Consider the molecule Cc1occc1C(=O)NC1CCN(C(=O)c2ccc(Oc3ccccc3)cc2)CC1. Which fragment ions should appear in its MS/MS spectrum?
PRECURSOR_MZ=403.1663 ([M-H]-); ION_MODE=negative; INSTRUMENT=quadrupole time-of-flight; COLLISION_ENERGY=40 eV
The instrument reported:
81.0335:68[C5H5O-] 93.0342:9[C6H5O-] 124.0409:24[C6H6NO2-] 158.0587:7 212.0729:71[C13H10NO2-] 245.0935:5[C13H13N2O3-] 245.0981:4 321.1226:20[C19H17N2O3-] 403.1661:100[C24H23N2O4-]
CCS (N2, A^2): 214.6
